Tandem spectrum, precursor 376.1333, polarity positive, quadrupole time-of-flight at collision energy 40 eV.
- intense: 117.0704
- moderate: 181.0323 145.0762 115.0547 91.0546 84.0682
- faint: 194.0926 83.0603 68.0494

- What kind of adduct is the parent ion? [M+H]+
- MONOISOTOPIC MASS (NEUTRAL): 375.1253
- Report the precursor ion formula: C18H22N3O4S+
- Assign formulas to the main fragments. 194.0926 C9H12N3O2+, 181.0323 C9H9O2S+, 145.0762 C9H9N2+, 117.0704 C9H9+, 115.0547 C9H7+, 91.0546 C7H7+, 84.0682 C4H8N2+
- Loss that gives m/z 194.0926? C9H10O2S
- What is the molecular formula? C18H21N3O4S
- Best-matching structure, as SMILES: Cc1cc(C(=O)N2CCN(S(=O)(=O)c3ccc4c(c3)CCC4)CC2)on1
- Name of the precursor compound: 1-(2,3-dihydro-1H-indene-5-sulfonyl)-4-(3-methyl-1,2-oxazole-5-carbonyl)piperazine
